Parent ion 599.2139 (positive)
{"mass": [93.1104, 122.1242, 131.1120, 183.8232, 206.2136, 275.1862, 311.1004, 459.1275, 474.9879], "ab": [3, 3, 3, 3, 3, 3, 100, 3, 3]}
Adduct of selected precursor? [2M+Na]+
Based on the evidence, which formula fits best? C15H16N2O4
Major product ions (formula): 311.1004 C15H16N2NaO4+
Instrument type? Bruker timsTOF Pro 2
Collision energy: 20 eV
